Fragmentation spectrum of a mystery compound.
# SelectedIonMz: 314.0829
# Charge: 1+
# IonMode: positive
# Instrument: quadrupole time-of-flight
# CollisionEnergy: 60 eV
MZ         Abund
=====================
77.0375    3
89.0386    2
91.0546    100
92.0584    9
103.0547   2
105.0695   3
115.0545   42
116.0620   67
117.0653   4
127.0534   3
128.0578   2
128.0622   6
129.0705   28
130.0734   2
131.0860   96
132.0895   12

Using [M+Na]+, the arithmetic 314.0829 - 22.9892 gives 291.0937 Da for M.
Accurate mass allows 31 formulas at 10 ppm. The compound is C15H17NO3S (+2.6 ppm, 8 rings plus double bonds).
Product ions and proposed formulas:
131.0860 C10H11+, loss of C5H6NNaO3S
116.0620 C9H8+, loss of C6H9NNaO3S
115.0545 C9H7+, loss of C6H10NNaO3S
91.0546 C7H7+, loss of C8H10NNaO3S; benzyl/tropylium
77.0375 C6H5+, loss of C9H12NNaO3S; phenyl
Matched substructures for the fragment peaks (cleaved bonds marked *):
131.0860 *Cc1ccc2c(c1)CCC2
116.0620 *c1ccc2c(c1)CCC2
115.0545 *c1ccc2c(c1)CCC2
We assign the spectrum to 3-{[(2,3-dihydro-1H-inden-5-yl)methanesulfonyl]methyl}-5-methyl-1,2-oxazole, formula C15H17NO3S, SMILES Cc1cc(CS(=O)(=O)Cc2ccc3c(c2)CCC3)no1.
